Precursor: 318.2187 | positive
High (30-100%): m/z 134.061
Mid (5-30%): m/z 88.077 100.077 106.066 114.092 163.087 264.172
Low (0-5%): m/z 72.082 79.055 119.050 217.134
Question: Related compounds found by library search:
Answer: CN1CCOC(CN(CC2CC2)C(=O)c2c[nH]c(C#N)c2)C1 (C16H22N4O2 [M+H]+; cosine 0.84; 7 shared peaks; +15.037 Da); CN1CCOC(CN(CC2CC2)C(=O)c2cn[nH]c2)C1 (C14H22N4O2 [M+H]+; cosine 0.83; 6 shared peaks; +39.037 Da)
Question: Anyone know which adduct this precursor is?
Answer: [M+H]+
Question: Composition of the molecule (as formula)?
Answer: C18H27N3O2
Question: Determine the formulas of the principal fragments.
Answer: 264.172 C14H22N3O2+; 163.087 C9H11N2O+; 134.061 C8H8NO+; 119.050 C8H7O+; 114.092 C6H12NO+; 106.066 C7H8N+; 100.077 C5H10NO+; 88.077 C4H10NO+
Question: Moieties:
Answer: amide; tertiary amine; benzene ring; morpholine
Question: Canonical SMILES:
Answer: CN1CCOC(CN(Cc2cccc(C(N)=O)c2)CC2CC2)C1
Question: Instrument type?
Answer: Bruker timsTOF Pro 2
Question: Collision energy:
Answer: 40 eV
Question: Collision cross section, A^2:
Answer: 174.2
